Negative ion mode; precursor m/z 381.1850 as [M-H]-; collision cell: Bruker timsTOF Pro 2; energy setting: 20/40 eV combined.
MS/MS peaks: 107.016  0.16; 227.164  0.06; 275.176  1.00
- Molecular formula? C19H30N2O4S
- Annotate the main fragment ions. 275.176 C16H23N2O2-; 107.016 C3H7O2S-
- Connectivity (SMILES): N(CC(C)(C)c1ccc(OC)cc1)C(=O)C1CCCN1S(=O)(=O)CCC
